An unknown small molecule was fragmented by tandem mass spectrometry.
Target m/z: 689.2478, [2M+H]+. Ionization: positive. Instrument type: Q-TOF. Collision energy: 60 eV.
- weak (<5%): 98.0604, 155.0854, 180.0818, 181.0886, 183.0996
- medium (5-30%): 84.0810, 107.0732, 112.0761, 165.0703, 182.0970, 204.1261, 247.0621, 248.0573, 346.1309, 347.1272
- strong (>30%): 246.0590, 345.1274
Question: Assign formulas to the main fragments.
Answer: 246.0590 C13H12NO2S+; 204.1261 C12H16N2O+; 112.0761 C6H10NO+; 107.0732 C7H9N+; 84.0810 C5H10N+
Question: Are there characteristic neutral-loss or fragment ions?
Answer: 84.0810 = tetrahydropyridinium (piperidine type)
Question: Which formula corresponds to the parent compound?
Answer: C18H20N2O3S
Question: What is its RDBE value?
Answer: 10
Question: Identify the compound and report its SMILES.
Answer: O=C1CCCCN1Cc1cccc(NS(=O)(=O)c2ccccc2)c1
